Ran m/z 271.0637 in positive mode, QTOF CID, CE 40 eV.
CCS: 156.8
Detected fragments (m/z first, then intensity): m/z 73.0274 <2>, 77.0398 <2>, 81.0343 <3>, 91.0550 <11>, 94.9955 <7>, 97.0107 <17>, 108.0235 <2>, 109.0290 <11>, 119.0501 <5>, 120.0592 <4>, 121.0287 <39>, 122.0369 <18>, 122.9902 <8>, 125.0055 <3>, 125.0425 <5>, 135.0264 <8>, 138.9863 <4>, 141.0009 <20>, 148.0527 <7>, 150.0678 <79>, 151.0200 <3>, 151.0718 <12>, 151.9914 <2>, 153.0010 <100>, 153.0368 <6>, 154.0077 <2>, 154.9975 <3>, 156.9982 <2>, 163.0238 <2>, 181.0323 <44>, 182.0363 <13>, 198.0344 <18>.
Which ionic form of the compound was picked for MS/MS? [M+H]+
Ion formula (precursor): C12H15O5S+
Product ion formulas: 181.0323 C9H9O2S+, 153.0010 C7H5O2S+, 150.0678 C9H10O2+
Identify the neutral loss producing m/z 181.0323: C3H6O3
Empirical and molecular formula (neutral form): C12H14O5S
Anyone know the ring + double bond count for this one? 6
Structure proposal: O=C(O)CCS(=O)c1ccc2c(c1)OCCCO2
